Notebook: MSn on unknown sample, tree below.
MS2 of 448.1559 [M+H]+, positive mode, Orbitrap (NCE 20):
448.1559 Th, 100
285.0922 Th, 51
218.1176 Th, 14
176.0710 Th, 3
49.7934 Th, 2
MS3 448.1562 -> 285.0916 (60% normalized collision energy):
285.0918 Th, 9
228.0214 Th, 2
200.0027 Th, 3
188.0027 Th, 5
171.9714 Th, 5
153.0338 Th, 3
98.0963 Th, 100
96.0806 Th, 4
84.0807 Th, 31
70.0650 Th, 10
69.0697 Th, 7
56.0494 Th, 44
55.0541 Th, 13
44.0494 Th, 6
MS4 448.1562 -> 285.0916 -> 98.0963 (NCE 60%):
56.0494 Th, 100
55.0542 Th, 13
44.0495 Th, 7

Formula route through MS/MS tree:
C23H28Cl2N3O2+ -(C9H9NO2)-> C14H19Cl2N2+ -(C8H7Cl2N)-> C6H12N+
{"formula": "C23H27Cl2N3O2", "smiles": "O=C1CCc2ccc(OCCCCN3CCN(c4cccc(Cl)c4Cl)CC3)cc2N1", "name": "Aripiprazole"}
